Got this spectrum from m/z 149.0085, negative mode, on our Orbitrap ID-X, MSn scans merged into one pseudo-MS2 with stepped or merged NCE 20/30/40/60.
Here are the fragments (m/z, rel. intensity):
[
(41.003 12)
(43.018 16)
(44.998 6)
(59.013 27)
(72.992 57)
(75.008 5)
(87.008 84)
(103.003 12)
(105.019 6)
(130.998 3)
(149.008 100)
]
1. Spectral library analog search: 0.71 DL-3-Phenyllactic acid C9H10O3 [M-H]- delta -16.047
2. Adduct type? [M-H]-
3. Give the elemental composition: C4H6O6
4. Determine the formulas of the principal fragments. 87.008 C3H3O3-; 72.992 C2HO3-; 59.013 C2H3O2-; 43.018 C2H3O-; 41.003 C2HO-
5. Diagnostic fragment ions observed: 59.013 = acetate or sugar cross-ring ion
6. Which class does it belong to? Carbohydrates and carbohydrate conjugates
7. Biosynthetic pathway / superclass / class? Fatty acids / Fatty Acids and Conjugates
8. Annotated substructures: carboxylic acid, alcohol
9. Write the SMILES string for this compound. O=C(O)C(O)C(O)C(=O)O
10. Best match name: Tartaric acid
11. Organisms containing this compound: Punica granatum, Vitis vinifera, Tamarindus indica, Phaseolus vulgaris and others
